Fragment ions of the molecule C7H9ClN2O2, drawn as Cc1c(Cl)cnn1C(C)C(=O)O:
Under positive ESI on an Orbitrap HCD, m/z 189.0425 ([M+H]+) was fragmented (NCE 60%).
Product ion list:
above 30% of base peak at m/z 67.041 74.999 80.049 117.021 [C4H6ClN2+] 143.037 [C6H8ClN2+].
5-30% at m/z 102.010 107.060 [C6H7N2+] 108.068 [C6H8N2+].
